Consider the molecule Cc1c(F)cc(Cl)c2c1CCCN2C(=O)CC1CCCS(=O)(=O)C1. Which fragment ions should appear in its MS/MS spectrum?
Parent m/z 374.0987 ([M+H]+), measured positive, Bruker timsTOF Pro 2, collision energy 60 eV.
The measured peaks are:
medium:
216.0827 200.0646 [C10H12ClFN+] 83.0862 [C6H11+] 238.0799 [C13H14ClFN+] 230.0987
strong:
81.0704 [C6H9+] 231.1061 147.0483 [C6H11O2S+] 172.0329 [C8H8ClFN+] 202.1031 [C13H13FN+] 266.0756 79.0547 [C6H7+]
